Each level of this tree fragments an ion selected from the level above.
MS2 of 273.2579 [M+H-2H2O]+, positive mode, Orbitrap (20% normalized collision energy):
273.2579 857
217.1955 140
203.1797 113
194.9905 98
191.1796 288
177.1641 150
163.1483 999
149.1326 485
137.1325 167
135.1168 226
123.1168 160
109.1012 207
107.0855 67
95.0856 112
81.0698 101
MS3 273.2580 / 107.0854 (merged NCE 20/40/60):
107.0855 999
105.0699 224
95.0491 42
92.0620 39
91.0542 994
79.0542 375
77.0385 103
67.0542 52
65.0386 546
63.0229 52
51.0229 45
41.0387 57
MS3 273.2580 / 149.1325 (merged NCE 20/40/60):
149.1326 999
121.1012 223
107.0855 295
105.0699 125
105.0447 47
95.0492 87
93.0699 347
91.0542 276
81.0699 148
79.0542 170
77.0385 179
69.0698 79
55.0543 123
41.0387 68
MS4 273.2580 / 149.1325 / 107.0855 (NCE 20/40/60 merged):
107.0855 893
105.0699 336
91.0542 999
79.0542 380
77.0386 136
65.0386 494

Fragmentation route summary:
C20H33+, minus C12H22 gives C8H11+
C20H33+, minus C9H16 gives C11H17+, minus C3H6 gives C8H11+
Q: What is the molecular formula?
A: C20H36O2
Q: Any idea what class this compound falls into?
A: Diterpenoids
Q: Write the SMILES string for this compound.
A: C=CC(C)(O)CCC1C(C)(O)CCC2C(C)(C)CCCC21C
Q: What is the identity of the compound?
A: Sclareol
